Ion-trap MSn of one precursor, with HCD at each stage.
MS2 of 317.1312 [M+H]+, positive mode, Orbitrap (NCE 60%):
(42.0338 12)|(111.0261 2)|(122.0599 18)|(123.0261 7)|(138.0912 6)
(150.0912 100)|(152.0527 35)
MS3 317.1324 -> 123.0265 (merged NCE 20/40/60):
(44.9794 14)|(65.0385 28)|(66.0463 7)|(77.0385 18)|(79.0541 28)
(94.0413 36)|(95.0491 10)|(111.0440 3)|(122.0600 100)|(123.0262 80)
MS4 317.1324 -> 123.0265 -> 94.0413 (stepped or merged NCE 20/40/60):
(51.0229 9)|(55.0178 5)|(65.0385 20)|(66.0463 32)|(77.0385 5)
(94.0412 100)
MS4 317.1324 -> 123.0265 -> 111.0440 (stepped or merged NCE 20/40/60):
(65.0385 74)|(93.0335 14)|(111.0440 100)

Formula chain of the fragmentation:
C17H21N2O2S+ -(C10H14N2O2)-> C7H7S+
What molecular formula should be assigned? C17H20N2O2S. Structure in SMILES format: CCOc1ccc(NC(=O)CN2CCc3sccc3C2)cc1.
